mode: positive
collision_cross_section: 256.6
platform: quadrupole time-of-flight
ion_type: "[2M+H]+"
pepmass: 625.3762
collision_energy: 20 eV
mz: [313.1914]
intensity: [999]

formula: C19H24N2O2
fragments: 313.1914 C19H25N2O2+
